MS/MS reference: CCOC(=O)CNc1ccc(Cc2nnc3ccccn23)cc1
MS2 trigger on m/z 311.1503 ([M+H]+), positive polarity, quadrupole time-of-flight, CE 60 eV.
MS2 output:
118.0657 (100%)
91.0547 (12%)
145.0764 (8%)
132.0564 (7%)
117.0576 (7%)
164.0709 (6%)
78.0343 (6%)
116.0499 (3%)
93.0451 (3%)
120.0562 (3%)
Collision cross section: 180.9
